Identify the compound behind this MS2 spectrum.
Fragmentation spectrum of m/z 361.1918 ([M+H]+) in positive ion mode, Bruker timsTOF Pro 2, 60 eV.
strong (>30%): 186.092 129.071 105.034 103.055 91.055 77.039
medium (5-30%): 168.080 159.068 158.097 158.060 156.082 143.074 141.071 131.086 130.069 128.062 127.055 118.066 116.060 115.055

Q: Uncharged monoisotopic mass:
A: 360.1838
Q: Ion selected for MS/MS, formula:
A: C23H25N2O2+
Q: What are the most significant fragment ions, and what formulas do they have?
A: 129.071 C10H9+, 105.034 C7H5O+, 103.055 C8H7+, 91.055 C7H7+, 77.039 C6H5+
Q: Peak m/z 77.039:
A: C6H5+
Q: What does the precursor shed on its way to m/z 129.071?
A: C13H16N2O2
Q: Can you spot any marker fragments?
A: 77.039 = phenyl
Q: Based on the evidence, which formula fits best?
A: C23H24N2O2
Q: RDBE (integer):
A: 13
Q: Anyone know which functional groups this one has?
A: amide, benzene ring
Q: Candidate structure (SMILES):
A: O=C(CCCc1ncc(-c2ccccc2)o1)NCC1(c2ccccc2)CC1
